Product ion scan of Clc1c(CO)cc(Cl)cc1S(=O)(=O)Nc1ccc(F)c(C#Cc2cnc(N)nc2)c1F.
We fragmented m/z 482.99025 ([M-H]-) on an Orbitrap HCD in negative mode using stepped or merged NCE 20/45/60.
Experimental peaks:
strong (>30%): 482.98854 [C19H11Cl2F2N4O3S-]
medium (5-30%): 245.06378 [C12H7F2N4-] 383.05085 399.02100
weak (<5%): 204.04353 333.03393 353.04009 419.02702
